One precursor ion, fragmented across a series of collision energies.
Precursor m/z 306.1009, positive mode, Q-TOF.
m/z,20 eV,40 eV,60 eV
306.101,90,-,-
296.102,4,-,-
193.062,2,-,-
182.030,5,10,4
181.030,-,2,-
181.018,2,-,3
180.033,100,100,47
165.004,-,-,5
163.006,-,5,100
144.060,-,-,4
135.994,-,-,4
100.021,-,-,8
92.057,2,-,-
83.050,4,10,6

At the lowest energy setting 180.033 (C8H7ClN3+) is the base peak; at the highest, 163.006 (C8H4ClN2+) is.
{"adduct": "[M+H]+", "fragments": "180.033 C8H7ClN3+; 163.006 C8H4ClN2+; 83.050 C5H7O+", "formula": "C15H16ClN3O2", "smiles": "O=C(CCC1CCOC1)Nc1ccc2cc(Cl)cnc2n1"}
